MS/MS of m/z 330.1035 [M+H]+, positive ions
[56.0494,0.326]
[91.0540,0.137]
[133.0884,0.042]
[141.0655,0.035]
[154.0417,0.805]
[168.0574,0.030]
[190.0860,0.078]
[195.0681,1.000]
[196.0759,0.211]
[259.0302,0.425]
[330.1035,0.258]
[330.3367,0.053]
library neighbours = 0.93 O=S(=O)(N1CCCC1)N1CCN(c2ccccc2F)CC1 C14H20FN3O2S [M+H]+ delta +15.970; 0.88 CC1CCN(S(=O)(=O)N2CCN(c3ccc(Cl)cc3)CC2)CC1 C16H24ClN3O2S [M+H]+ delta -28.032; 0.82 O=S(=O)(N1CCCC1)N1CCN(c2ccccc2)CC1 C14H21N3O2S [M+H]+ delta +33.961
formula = C14H20ClN3O2S
smiles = C1CCCN1S(=O)(=O)N1CCN(c2ccc(Cl)cc2)CC1
instrument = Orbitrap ID-X
collision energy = NCE 20/30/60 merged
